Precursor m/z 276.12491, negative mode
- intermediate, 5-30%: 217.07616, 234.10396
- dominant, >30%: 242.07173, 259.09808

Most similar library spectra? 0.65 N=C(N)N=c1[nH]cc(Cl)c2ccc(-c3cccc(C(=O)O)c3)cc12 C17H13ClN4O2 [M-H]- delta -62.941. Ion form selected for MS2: [M-H]-. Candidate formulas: C8H19N7O2S (+0.3 ppm), C8H16F5N5 (-1.4 ppm), C16H15N5 (-2.0 ppm), C13H21F2NOS (+3.6 ppm); 7 CHNOPSFCl formulas within 5 ppm. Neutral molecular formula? C16H15N5. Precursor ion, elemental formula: C16H14N5-. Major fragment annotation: 259.09808 C16H11N4-, 242.07173 C16H8N3-, 234.10396 C15H12N3-, 217.07616 C15H9N2-. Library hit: dapi. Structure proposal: c1cc(C(=N)N)ccc1-c1cc2ccc(C(=N)N)cc2[nH]1. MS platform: Orbitrap ID-X. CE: NCE 60%.
